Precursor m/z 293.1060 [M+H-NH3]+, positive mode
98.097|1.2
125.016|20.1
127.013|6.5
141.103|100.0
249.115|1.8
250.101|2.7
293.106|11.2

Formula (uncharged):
C15H20ClN3O2
Elemental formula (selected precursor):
C15H18ClN2O2+
Structure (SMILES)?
NC(=O)NCC1CCCCN1C(=O)Cc1ccccc1Cl
Instrument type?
Bruker timsTOF Pro 2
Energy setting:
20 eV
CCS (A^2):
161.3
